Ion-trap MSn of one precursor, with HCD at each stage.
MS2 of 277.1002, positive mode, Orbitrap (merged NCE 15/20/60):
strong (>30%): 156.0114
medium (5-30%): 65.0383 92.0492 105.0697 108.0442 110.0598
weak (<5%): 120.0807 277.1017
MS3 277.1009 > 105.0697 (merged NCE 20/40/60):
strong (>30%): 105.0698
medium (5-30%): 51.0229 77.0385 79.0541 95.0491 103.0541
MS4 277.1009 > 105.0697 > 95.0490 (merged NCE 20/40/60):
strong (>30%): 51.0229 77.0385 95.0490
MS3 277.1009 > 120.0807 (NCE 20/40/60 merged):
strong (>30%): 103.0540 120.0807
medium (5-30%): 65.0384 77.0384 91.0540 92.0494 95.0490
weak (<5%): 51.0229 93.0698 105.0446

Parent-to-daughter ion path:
C14H17N2O2S+ -(C6H8N2O2S)-> C8H9+
C14H17N2O2S+ -(C6H7NO2S)-> C8H10N+
Q: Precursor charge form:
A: [M+H]+
Q: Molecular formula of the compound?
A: C14H16N2O2S
Q: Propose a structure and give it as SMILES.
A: Nc1ccc(S(=O)(=O)NCCc2ccccc2)cc1
